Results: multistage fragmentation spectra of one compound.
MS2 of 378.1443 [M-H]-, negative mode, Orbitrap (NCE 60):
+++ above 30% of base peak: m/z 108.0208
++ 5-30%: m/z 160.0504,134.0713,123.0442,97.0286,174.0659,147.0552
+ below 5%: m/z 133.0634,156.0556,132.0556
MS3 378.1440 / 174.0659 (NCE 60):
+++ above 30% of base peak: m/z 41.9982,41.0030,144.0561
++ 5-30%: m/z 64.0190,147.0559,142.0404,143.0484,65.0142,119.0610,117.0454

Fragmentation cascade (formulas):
C21H20N3O4-, minus C12H12O3 gives C9H8N3O-
Formula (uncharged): C21H21N3O4. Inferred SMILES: c1ccc(Cn2c(C)c(C)c(C#N)c2NC(=O)COc2ccccc2OC)o1.
